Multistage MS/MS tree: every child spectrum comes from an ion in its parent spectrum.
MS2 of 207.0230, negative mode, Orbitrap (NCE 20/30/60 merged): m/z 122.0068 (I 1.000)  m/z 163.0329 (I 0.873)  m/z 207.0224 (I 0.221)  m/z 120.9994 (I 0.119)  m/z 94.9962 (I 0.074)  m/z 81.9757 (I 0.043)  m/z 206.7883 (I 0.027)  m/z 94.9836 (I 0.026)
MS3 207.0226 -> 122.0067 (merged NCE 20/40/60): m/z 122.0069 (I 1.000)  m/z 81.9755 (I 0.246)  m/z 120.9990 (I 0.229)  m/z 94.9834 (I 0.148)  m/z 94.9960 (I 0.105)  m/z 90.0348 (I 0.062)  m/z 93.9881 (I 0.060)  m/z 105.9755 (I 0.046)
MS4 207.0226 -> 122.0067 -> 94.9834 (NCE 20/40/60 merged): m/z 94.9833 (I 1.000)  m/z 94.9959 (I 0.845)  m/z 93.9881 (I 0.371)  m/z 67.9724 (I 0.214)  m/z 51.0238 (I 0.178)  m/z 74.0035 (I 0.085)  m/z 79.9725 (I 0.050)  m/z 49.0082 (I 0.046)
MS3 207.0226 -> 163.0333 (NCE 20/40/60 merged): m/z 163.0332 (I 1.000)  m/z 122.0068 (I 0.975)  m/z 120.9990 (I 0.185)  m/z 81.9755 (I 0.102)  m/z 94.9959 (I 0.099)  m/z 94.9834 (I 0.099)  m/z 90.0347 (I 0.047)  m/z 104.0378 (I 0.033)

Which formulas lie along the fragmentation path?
C9H7N2O2S- -(CO2)-> C8H7N2S-
adduct: [M-H]-
formula: C9H8N2O2S
smiles: c1(C)nc(-c2c[nH]c(C(=O)O)c2)cs1
